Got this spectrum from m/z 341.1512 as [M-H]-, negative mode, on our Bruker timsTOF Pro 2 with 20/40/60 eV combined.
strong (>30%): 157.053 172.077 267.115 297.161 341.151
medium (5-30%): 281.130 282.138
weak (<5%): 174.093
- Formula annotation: C19H22N2O4
- What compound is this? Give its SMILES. COc1ccc2nc(C)c(C(=O)NC3(C(=O)O)CCCCC3)cc2c1
